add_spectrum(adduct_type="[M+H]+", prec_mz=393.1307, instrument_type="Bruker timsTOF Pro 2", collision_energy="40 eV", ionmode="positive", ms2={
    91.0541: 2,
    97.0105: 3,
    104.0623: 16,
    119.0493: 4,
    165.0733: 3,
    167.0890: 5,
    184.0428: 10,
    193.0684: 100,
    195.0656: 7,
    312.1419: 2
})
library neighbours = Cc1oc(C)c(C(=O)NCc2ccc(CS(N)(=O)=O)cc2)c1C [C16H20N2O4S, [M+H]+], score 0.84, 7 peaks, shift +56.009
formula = C19H24N2O3S2
smiles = NS(=O)(=O)Cc1ccc(CNC(=O)c2cc3c(s2)CCCCCC3)cc1
